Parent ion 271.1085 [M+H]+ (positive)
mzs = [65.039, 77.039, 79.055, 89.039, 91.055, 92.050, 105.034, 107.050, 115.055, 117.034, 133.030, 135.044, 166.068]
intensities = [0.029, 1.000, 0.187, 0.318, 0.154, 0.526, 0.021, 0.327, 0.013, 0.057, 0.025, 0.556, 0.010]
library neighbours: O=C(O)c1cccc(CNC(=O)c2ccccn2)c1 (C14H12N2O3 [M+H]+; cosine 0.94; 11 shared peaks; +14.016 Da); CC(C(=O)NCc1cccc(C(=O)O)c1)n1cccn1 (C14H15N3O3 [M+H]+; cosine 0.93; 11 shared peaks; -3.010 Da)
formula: C15H14N2O3
precursor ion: C15H15N2O3+
groups: carboxylic acid, amide, benzene ring, pyridine
smiles: Cc1cccc(C(=O)NCc2cccc(C(=O)O)c2)n1
instrument: Bruker timsTOF Pro 2
collision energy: 60 eV
ccs: 167.7
